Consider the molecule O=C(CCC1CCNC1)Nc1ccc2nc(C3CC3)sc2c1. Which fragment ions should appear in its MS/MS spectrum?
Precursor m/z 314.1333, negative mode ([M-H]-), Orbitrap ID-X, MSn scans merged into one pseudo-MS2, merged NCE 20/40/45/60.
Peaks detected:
**high (over 30%)** 189.0493 [C10H9N2S-] / 314.1336 [C17H20N3OS-]
**mid (5 to 30%)** 120.9992 / 148.0101 [C7H4N2S-]
**low (up to 5%)** 115.0302 / 117.0460 / 123.0148 / 155.0615 / 162.0258 [C8H6N2S-] / 188.0414 [C10H8N2S-]
